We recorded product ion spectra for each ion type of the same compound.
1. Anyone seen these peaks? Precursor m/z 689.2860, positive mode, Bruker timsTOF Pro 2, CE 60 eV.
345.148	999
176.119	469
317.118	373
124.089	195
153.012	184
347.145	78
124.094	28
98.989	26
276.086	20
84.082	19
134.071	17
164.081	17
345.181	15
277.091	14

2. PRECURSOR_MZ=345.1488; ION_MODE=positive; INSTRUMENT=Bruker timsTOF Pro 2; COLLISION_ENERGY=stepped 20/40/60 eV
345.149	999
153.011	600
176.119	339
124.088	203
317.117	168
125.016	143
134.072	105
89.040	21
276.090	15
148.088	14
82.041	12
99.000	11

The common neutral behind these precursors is 344.1394 from 689.2860 as [2M+H]+; 344.1415 from 345.1488 as [M+H]+.
formula	C18H21ClN4O
fragments	from the [M+H]+ precursor, 317.117 C16H18ClN4O+, 176.119 C10H14N3+, 153.011 C8H6ClO+, 125.016 C7H6Cl+, 124.088 C6H10N3+
smiles	Cc1ccc(C(=O)NC2(c3nnc4n3CCCC4)CCC2)c(Cl)c1
